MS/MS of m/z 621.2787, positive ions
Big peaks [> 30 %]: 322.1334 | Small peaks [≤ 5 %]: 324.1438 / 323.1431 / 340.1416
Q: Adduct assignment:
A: [2M+Na]+
Q: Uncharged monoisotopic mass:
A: 299.1445
Q: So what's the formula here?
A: C14H19F2N3O2
Q: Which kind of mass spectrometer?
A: Bruker timsTOF Pro 2
Q: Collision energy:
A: 60 eV
Q: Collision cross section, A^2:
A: 267.4
